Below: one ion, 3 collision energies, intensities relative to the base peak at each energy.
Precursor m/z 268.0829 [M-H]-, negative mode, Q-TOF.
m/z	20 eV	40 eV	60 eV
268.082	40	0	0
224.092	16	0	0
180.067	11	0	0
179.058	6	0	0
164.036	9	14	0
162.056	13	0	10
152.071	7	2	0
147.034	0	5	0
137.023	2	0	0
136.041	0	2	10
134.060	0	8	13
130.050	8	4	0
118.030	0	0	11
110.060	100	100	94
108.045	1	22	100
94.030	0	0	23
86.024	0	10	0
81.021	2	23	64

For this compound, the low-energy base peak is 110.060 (C6H8NO-) and the high-energy base peak is 108.045 (C6H6NO-).
Can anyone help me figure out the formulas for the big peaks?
224.092 C11H14NO4-; 180.067 C9H10NO3-; 164.036 C8H6NO3-; 162.056 C9H8NO2-; 136.041 C7H6NO2-; 134.060 C8H8NO-; 118.030 C7H4NO-; 110.060 C6H8NO-
What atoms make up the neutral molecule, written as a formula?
C12H15NO6
Structure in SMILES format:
Cc1oc(CNC(=O)C2COCCO2)cc1C(=O)O
